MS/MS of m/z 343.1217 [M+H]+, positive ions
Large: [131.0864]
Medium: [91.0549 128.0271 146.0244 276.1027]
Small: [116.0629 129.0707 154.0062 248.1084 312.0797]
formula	C19H19ClN2O2
precursor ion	C19H20ClN2O2+
smiles	C1CCC(C(=O)Nc2cc(C(=O)NC)ccc2Cl)c2ccccc21
instrument	Bruker timsTOF Pro 2
collision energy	40 eV
ccs	185.1
